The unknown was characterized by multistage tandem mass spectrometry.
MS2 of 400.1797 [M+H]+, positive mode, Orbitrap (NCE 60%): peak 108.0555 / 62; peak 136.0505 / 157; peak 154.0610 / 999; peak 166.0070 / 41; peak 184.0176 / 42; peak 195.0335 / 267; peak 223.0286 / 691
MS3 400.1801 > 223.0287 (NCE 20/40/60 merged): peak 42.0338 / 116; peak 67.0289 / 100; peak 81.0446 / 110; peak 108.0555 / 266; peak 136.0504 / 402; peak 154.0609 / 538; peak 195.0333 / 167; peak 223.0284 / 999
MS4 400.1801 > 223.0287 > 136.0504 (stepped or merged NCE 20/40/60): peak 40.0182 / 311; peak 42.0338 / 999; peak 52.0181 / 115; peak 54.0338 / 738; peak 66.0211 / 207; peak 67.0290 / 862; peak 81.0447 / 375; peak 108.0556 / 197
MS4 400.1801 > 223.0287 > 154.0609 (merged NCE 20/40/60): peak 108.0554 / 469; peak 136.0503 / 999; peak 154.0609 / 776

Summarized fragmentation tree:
C20H26N5O2S+ -(C12H19N)-> C8H7N4O2S+
Formula: C20H25N5O2S
Smiles: CC(C)CCn1c(SCC(=O)N(C)c2ccccc2)nc2cn(C)nc2c1=O
